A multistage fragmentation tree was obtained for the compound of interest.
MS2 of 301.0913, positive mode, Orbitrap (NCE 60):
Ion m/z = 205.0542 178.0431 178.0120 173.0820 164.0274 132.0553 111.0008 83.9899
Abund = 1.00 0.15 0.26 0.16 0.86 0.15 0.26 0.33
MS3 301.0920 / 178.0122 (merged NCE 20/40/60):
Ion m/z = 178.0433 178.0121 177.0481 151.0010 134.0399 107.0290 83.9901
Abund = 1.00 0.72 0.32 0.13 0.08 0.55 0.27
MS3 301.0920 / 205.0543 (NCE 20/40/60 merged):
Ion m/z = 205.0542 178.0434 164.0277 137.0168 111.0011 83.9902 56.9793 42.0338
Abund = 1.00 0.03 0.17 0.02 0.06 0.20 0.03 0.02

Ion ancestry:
C15H14FN4S+, minus C6H5F gives C9H9N4S+
Adduct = [M+H]+
Formula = C15H13FN4S
Smiles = n1ccnc(-n2nc(C)cc2C)c1Sc1ccccc1F
